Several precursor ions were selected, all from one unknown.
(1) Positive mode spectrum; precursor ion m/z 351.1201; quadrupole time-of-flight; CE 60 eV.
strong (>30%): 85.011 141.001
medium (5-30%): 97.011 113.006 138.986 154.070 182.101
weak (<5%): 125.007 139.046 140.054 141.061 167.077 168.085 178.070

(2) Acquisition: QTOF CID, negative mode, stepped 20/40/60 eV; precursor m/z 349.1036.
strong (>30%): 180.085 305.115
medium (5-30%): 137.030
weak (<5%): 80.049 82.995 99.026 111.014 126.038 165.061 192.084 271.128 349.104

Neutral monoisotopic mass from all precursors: 350.1128 from 351.1201 as [M+H]+, 350.1109 from 349.1036 as [M-H]-.
1. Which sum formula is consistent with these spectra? C17H22N2O2S2
2. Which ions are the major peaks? from the [M-H]- precursor, 305.115 C16H21N2S2-, 180.085 C10H14NS-, 137.030 C7H7NS-, 82.995 C4H3S-, 80.049 C5H6N-
3. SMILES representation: c1cc(CN2CCCC(c3nc(C(C)C)cs3)C2)c(C(=O)O)s1
